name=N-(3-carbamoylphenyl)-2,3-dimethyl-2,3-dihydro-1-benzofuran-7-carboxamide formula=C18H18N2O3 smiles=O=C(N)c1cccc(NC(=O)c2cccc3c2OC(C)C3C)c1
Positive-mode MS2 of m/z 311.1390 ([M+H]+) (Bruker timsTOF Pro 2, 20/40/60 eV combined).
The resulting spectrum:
**30-100%** 133.0288 [C8H5O2+]; 175.0759 [C11H11O2+]; 294.1137 [C18H16NO3+]
**5-30%** 77.0394 [C6H5+]; 91.0550 [C7H7+]; 105.0341 [C7H5O+]; 311.1399 [C18H19N2O3+]
**0-5%** 120.0449 [C7H6NO+]; 147.0448 [C9H7O2+]
